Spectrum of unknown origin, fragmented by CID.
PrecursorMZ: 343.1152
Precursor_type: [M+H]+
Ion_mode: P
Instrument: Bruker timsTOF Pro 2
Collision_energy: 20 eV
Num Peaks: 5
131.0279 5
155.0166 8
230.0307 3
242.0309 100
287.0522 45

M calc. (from [M+H]+): 343.1152 - 1.0073 = 342.1079 Da
Of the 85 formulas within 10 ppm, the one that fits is C15H22N2O3S2 (+2.2 ppm, RDBE 6).
Going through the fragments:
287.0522 C11H15N2O3S2+, loss of butene (C4H8)
242.0309 C10H12NO2S2+, loss of C5H11NO
155.0166 C7H7O2S+, loss of C8H16N2OS
131.0279 C4H7N2OS+, loss of C11H16O2S
Putative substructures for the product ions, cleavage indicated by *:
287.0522 *NC(=O)C1CSCN1S(=O)(=O)c1cccc(C)c1
242.0309 *C1CSCN1S(=O)(=O)c1cccc(C)c1
155.0166 *S(=O)(=O)c1cccc(C)c1
131.0279 *NC(=O)C1CSCN1*
The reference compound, Cc1cccc(S(=O)(=O)N2CSCC2C(=O)NC(C)(C)C)c1, has the formula C15H22N2O3S2.
